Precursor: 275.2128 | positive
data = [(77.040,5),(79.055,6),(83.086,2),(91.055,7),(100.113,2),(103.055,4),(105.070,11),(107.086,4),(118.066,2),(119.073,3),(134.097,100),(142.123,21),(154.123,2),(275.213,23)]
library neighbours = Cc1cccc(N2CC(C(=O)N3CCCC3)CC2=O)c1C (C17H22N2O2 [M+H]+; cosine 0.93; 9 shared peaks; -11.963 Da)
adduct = [M+H]+
formula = C17H26N2O
fragments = 142.123 C8H16NO+; 134.097 C9H12N+; 105.070 C8H9+; 91.055 C7H7+; 79.055 C6H7+
groups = amide, aniline nitrogen, benzene ring
smiles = Cc1cc(C)cc(NCCC(=O)NC2CCCCC2)c1
instrument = Bruker timsTOF Pro 2
collision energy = 20/40/60 eV combined
ccs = 177.6
